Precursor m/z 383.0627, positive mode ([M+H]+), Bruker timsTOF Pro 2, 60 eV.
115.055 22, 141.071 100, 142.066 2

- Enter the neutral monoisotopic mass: 382.0543
- Which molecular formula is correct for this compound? C20H15ClN2O2S
- List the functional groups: benzene ring; aryl chloride
- Please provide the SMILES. c1ccc2cccc(CS(=O)Cc3nc(-c4ccccc4Cl)no3)c2c1
